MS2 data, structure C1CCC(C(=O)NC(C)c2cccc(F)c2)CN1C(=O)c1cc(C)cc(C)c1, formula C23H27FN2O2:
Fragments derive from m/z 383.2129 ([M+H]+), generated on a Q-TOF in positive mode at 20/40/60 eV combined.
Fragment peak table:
strong (>30%): 105.0702 133.0654 383.2138
medium (5-30%): 77.0387 79.0544 103.0545 244.1342 261.1604
